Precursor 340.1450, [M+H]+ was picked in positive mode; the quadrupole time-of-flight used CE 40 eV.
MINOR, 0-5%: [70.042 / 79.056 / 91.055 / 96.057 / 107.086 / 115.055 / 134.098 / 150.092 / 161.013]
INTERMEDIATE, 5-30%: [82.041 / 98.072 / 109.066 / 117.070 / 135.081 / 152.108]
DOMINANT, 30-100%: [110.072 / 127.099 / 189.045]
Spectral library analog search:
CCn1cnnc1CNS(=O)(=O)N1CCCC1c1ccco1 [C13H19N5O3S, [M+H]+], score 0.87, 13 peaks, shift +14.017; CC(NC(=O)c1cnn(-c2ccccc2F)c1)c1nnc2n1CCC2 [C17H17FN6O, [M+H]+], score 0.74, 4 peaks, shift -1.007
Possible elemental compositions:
C16H22ClF4N (+0.1 ppm), C14H21N5O3S (+3.6 ppm), C9H21F4N5O2S (+7.4 ppm), C15H22N3O4P (+8.6 ppm); 49 CHNOPSFCl formulas within 10 ppm
Deduce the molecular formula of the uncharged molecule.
C14H21N5O3S
Label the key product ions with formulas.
135.081 C9H11O+, 127.099 C5H11N4+, 117.070 C9H9+, 110.072 C5H8N3+, 98.072 C4H8N3+
Predicted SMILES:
CCn1cnnc1CNS(=O)(=O)N1CCCC1c1ccc(C)o1
